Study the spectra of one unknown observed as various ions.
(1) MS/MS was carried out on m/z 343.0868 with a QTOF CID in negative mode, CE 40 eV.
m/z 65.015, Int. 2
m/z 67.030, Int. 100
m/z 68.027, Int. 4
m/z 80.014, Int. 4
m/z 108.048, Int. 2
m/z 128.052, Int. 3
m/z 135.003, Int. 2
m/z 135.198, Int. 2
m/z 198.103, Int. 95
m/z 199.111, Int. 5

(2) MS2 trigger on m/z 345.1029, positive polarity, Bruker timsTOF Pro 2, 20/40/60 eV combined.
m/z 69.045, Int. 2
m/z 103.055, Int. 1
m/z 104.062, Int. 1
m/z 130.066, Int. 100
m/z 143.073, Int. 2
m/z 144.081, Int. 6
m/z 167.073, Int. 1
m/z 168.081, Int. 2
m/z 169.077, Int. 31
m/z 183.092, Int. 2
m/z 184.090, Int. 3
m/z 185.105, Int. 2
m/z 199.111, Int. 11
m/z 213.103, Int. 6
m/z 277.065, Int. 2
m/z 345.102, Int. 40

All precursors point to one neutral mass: 344.0941 from 343.0868 as [M-H]-; 344.0956 from 345.1029 as [M+H]+.
Deduce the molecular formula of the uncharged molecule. C16H16N4O3S
Write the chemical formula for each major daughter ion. from the [M-H]- precursor, 198.103 C12H12N3-; 80.014 C4H2NO-; 67.030 C3H3N2-
What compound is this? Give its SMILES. O=S(=O)(Cc1ccon1)N1CC(n2ccnc2)Cc2ccccc21
